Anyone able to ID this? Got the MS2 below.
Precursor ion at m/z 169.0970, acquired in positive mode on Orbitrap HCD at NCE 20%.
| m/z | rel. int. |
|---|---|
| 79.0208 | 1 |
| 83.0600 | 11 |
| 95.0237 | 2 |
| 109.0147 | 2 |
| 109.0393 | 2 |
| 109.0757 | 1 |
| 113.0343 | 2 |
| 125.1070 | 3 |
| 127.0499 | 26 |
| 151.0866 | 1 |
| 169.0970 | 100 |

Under [M+H]+, neutral M equals 169.0970 - 1.0073 = 168.0897 Da.
One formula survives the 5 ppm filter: C8H12N2O2, -0.9 ppm off, RDBE 4.
With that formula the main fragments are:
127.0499 C5H7N2O2+, loss of propene (C3H6)
83.0600 C4H7N2+, loss of C4H6O2
Structure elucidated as Cc1[nH]nc(C(C)C)c1C(=O)O; its formula is C8H12N2O2.
